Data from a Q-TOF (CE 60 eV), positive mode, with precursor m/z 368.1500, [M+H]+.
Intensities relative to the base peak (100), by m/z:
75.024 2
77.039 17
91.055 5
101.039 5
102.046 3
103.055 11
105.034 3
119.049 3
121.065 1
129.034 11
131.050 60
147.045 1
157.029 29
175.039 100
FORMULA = C21H21NO5
SMILES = COc1cccc(C2CN(Cc3ccc4oc(C(=O)O)cc4c3)CCO2)c1
